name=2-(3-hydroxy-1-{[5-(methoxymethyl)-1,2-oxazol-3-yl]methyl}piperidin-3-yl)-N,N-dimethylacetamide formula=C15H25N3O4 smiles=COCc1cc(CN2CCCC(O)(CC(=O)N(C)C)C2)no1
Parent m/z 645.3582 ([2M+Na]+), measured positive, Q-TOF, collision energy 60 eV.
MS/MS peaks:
ABUNDANT, >30% | 199.1451	181.1348
LESS ABUNDANT, 5-30% | 169.1343	221.1267	334.1736	112.0763	136.0759
LOW ABUNDANCE, <5% | 96.0822	154.0863	134.0581	203.1156
Collision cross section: 251.5
